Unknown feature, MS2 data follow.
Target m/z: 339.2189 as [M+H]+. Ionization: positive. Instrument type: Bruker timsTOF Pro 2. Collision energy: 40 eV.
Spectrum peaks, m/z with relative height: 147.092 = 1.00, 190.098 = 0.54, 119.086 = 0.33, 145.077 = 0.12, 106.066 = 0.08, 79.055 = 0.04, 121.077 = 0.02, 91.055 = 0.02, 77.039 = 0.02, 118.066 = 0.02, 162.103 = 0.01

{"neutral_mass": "338.2107", "precursor_ion": "C20H27N4O+", "fragments": "190.098 C10H12N3O+, 147.092 C9H11N2+, 145.077 C9H9N2+, 119.086 C9H11+, 106.066 C7H8N+", "formula": "C20H26N4O", "rdbe": "10", "groups": "urea; benzene ring; pyrimidine", "smiles": "C1CCc2nc(C)ncc2C1NC(=O)N(C)Cc1c(C)cccc1C"}
